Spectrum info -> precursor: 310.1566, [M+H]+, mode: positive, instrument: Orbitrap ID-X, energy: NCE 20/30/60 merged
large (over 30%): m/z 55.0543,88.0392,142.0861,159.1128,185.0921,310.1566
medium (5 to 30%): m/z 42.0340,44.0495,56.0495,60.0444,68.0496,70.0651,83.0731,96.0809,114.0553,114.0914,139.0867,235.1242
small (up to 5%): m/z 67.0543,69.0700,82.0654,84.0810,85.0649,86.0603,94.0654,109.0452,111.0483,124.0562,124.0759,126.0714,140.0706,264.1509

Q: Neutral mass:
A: 309.1489
Q: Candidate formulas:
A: C16H24NO3P (-0.2 ppm), C15H20FN3O3 (+1.5 ppm), C11H19N9S (+2.9 ppm); 13 CHNOPSFCl formulas within 5 ppm
Q: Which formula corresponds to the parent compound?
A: C15H20FN3O3
Q: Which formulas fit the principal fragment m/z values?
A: 185.0921 C8H13N2O3+, 159.1128 C7H15N2O2+, 142.0861 C7H12NO2+, 96.0809 C6H10N+, 88.0392 C3H6NO2+, 60.0444 C2H6NO+, 56.0495 C3H6N+, 55.0543 C4H7+
Q: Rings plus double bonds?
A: 7
Q: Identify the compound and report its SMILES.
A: Cc1cc(F)cc(NC(=O)NC2CCN(CC(=O)O)CC2)c1
